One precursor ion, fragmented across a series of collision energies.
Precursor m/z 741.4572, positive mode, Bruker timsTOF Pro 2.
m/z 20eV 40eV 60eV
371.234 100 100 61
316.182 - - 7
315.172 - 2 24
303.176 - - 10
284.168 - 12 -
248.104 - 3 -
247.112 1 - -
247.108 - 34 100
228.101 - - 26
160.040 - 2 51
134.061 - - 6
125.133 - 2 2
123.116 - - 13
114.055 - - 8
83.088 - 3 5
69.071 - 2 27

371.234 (C22H31N2O3+) dominates at low energy and 247.108 (C13H15N2O3+) at high energy.
adduct: [2M+H]+
formula: C22H30N2O3
smiles: CC(C)=CC1C(C(=O)Nc2cccc(C(=O)N3CCOCC3)c2C)C1(C)C
